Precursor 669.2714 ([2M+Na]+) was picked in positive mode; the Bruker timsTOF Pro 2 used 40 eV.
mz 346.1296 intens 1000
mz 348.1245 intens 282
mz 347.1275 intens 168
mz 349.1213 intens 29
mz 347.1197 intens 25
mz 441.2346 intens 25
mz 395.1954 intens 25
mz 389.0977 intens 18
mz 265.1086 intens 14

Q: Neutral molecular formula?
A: C16H22ClN3O2
